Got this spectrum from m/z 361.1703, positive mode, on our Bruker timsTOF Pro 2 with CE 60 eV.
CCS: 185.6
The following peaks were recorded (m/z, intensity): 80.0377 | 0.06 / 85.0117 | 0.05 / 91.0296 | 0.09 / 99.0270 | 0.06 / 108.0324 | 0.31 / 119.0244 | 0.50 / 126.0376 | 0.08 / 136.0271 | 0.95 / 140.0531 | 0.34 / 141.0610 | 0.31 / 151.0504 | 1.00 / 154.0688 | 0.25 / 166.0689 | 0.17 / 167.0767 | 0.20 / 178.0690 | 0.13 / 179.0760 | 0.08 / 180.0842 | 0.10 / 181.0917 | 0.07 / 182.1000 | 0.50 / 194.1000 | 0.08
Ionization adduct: [M+H]+. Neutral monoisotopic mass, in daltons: 360.1620. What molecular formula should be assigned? C18H24N4O2S. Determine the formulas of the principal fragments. 182.1000 C10H16NS+; 154.0688 C8H12NS+; 151.0504 C7H7N2O2+; 141.0610 C7H11NS+; 140.0531 C7H10NS+; 136.0271 C6H4N2O2+; 119.0244 C6H3N2O+; 108.0324 C5H4N2O+. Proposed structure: c1(C(C)C)csc(C2CCCN(C(=O)Nc3ccc(OC)nc3)C2)n1.
